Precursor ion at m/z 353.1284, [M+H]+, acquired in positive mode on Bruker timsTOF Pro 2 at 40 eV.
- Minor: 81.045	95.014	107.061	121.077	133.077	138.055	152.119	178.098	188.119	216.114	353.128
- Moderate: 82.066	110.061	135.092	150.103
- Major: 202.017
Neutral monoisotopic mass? 352.1205. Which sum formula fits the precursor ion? C15H21N4O4S+. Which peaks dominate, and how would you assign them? 202.017 C7H8NO4S+, 110.061 C6H8NO+, 82.066 C5H8N+. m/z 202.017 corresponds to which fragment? C7H8NO4S+. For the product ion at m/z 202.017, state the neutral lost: C8H13N3. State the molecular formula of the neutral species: C15H20N4O4S. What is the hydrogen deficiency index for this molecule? 8. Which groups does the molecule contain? amide, sulfonamide, piperidine, furan, pyrazole. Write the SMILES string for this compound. c1(S(=O)(=O)N(C)C)cc(C(=O)N2CCCC(c3ccn[nH]3)C2)co1.
